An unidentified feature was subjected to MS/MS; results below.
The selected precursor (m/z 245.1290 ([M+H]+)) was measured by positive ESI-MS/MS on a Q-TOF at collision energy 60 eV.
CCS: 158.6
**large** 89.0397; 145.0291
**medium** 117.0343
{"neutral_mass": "244.1212", "precursor_ion": "C14H17N2O2+", "formula": "C14H16N2O2", "rdbe": "8", "smiles": "CC1CN(C(=O)c2coc3ccccc23)CCN1"}
